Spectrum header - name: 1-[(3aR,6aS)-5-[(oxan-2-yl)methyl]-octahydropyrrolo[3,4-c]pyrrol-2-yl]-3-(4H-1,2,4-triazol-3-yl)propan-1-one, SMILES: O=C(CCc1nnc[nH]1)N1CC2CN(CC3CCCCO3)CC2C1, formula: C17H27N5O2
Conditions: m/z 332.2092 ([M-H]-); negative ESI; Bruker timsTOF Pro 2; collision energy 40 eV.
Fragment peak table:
94.0411[45]
95.0258[6]
122.0363[100]
332.2078[3]
Ion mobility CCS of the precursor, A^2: 177.7
